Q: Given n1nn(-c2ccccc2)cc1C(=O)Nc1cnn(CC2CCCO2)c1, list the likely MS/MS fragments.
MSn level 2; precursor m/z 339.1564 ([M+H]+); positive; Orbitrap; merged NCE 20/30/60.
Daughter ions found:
# strong, > 30 %
43.0177 [C2H3O+],67.0539 [C5H7+],71.0489 [C4H7O+],85.0645 [C5H9O+],144.0441,166.0975 [C8H12N3O+],178.0974 [C9H12N3O+],241.1086,311.1508,339.1562 [C17H19N6O2+]
# medium, 5–30 %
112.0755,283.1557
